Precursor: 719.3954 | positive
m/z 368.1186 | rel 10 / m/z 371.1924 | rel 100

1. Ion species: [2M+Na]+
2. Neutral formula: C17H27F3N2O2
3. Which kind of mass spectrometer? Bruker timsTOF Pro 2
4. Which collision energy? 40 eV
5. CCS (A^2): 252.3
